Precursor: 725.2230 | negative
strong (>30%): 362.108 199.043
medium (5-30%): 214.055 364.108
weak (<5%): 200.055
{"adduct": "[2M-H]-", "neutral_mass": "363.1140", "formula": "C18H21NO5S", "fragments": "362.108 C18H20NO5S-; 214.055 C9H12NO3S-; 199.043 C9H11O3S-", "smiles": "COc1ccc(S(=O)(=O)NC(Cc2ccccc2)C(=O)O)c(C)c1C", "instrument": "Bruker timsTOF Pro 2", "collision_energy": "20/40/60 eV combined", "ccs": "250.7"}
